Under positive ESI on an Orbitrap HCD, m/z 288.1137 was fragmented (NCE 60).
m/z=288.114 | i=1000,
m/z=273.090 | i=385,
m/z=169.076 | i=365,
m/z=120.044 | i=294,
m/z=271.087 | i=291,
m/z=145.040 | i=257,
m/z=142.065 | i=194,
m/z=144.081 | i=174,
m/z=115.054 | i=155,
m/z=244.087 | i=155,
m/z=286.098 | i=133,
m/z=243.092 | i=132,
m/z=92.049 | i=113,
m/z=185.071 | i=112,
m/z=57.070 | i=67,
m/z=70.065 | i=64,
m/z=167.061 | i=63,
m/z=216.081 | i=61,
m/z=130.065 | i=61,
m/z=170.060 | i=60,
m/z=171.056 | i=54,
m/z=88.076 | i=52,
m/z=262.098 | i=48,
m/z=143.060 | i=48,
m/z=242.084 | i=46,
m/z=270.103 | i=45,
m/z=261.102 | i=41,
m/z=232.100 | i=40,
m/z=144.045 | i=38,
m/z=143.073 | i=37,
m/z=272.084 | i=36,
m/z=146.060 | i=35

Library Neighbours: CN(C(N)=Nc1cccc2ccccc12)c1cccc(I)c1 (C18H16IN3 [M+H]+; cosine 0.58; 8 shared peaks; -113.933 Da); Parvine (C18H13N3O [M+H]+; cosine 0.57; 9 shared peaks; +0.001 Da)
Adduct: [M+H]+
Neutral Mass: 287.1059
Formula: C18H13N3O
Fragments: 273.090 C17H11N3O+; 271.087 C18H11N2O+; 145.040 C8H5N2O+
Rdbe: 14
Class: Pyridoindoles
Name: Rutaecarpine
Smiles: O=c1c2ccccc2nc2n1CCc1c-2[nH]c2ccccc12
